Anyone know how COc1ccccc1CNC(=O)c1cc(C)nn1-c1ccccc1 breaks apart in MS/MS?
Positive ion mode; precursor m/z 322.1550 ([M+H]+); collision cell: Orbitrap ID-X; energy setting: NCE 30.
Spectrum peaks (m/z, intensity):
Peak;mass/charge;Abund;label
1;91.054;5;C7H7+
2;93.070;7;C7H9+
3;109.065;3;C7H9O+
4;121.065;100;C8H9O+
5;159.092;7;C10H11N2+
6;185.071;12;C11H9N2O+
7;214.098;2;C12H12N3O+
8;322.155;30;C19H20N3O2+
